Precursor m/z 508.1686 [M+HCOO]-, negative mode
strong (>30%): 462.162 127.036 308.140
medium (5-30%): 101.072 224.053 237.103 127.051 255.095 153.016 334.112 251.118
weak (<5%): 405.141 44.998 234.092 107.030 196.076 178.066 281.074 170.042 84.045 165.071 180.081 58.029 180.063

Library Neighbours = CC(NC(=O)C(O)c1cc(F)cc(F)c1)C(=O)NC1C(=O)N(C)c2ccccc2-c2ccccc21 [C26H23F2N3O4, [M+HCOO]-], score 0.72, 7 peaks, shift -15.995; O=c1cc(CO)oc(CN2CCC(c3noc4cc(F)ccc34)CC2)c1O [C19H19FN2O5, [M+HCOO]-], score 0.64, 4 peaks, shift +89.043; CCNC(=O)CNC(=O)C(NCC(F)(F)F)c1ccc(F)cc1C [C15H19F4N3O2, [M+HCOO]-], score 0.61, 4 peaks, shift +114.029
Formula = C26H23F2N3O3
Fragments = 462.162 C26H22F2N3O3-; 308.140 C18H18N3O2-; 237.103 C15H13N2O-; 224.053 C11H8F2NO2-; 101.072 C4H9N2O-
Rdbe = 16
Groups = amide, lactam, benzene ring, aryl fluoride
Smiles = CC(NC(=O)Cc1cc(F)cc(F)c1)C(=O)NC1C(=O)N(C)c2ccccc2-c2ccccc21
Instrument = Orbitrap ID-X
Collision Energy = stepped or merged NCE 15/20/60
